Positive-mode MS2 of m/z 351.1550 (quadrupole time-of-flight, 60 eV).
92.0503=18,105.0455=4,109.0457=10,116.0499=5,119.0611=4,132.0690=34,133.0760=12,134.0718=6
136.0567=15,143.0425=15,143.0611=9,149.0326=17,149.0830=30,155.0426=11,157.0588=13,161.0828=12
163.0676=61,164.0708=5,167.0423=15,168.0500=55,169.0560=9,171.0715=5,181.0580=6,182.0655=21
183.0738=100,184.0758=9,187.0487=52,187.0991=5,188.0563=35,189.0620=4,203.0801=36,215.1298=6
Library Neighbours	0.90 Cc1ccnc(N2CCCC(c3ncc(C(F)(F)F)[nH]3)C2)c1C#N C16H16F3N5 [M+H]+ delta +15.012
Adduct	[M+H]+
Neutral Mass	350.1467
Formula	C16H17F3N6
Smiles	C(#N)c1c(N2CCCC(c3ncc(C(F)(F)F)[nH]3)C2)nnc(C)c1C
